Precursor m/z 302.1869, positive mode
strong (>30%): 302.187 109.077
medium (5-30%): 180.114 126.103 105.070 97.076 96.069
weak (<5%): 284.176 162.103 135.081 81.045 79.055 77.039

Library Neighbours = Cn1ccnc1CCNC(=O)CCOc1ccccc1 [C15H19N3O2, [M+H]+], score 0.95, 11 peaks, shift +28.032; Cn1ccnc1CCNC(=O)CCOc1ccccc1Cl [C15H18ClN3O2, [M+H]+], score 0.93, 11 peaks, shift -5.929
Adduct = [M+H]+
Candidate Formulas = C14H24FN3O3 (-1.8 ppm), C17H23N3O2 (+2.0 ppm), C16H28ClNO2 (-4.1 ppm), C12H24ClN7 (+4.8 ppm); 14 CHNOPSFCl formulas within 10 ppm
Formula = C17H23N3O2
Fragments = 126.103 C6H12N3+; 109.077 C6H9N2+; 97.076 C5H9N2+
Diagnostic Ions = 77.039 = phenyl
Groups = amide, benzene ring, imidazole
Smiles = Cc1ccc(OCCC(=O)NCCc2nccn2C)cc1C
Instrument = Bruker timsTOF Pro 2
Collision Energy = 20/40/60 eV combined
Ccs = 172.7
